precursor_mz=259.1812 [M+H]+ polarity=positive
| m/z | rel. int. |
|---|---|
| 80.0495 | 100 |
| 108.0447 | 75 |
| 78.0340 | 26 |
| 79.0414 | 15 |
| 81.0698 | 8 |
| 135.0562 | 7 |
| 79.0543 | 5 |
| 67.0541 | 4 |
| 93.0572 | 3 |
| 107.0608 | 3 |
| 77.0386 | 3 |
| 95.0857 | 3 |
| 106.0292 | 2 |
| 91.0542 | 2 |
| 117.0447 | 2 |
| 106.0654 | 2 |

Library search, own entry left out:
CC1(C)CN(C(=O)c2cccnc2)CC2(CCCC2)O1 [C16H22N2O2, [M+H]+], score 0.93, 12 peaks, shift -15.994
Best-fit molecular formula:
C16H22N2O
Formula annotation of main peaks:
108.0447 C6H6NO+, 80.0495 C5H6N+, 78.0340 C5H4N+
Unsaturation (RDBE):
7
Translate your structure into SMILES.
O=C(c1cccnc1)N1CCC(CC2CCCC2)C1
MS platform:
Bruker timsTOF Pro 2
Energy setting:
60 eV
Collision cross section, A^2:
174.3
